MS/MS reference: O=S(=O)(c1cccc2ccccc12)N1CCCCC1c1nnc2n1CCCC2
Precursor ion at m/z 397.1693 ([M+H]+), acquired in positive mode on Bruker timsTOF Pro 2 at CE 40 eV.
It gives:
124.0873 (100, C6H10N3+), 127.0547 (77, C10H7+), 143.0494 (9), 155.0605 (6), 177.1138 (5, C9H13N4+), 191.0167 (46, C10H7O2S+), 274.0903 (60, C15H16NO2S+), 397.1699 (13, C21H25N4O2S+)
Ion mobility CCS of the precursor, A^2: 191.0
